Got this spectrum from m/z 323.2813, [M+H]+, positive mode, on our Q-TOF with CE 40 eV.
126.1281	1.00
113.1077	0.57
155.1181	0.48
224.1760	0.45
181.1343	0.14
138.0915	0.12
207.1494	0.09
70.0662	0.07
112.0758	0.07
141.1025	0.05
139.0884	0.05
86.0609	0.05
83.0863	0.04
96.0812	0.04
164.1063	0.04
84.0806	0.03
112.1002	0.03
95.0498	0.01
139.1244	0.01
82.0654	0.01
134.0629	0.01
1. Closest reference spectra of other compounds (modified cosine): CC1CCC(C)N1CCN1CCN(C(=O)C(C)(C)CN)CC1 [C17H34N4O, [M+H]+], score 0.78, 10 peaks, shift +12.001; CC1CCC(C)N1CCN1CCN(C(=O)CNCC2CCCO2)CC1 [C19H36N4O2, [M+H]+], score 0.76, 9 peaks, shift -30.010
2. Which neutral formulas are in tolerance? C15H35FN4O2 (-1.2 ppm), C18H34N4O (+2.4 ppm), C11H31FN10 (+7.2 ppm)
3. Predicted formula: C18H34N4O
4. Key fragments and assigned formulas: 224.1760 C12H22N3O+; 207.1494 C12H19N2O+; 181.1343 C10H17N2O+; 155.1181 C8H15N2O+; 138.0915 C8H12NO+; 126.1281 C8H16N+; 113.1077 C6H13N2+; 70.0662 C4H8N+
5. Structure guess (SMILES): CC1CCC(C)N1CCN1CCN(C(=O)CC2(N)CCC2)CC1
